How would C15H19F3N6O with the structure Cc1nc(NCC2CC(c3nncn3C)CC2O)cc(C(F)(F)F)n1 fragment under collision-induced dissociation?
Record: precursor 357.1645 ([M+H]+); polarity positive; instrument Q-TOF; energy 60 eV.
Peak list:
161.033 100 C6H4F3N2+
146.072 95 C8H8N3+
147.079 73
79.054 70 C6H7+
77.039 69 C6H5+
162.103 66 C9H12N3+
84.056 63 C3H6N3+
190.058 51 C7H7F3N3+
178.059 34 C6H7F3N3+
148.087 33 C8H10N3+
110.072 25 C5H8N3+
97.064 21 C6H9O+
94.065 20 C6H8N+
120.056 18
134.071 17 C7H8N3+
149.033 16 C5H4F3N2+
158.053 15
160.088 15
150.102 11 C8H12N3+
122.072 11 C6H8N3+
CCS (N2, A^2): 180.2
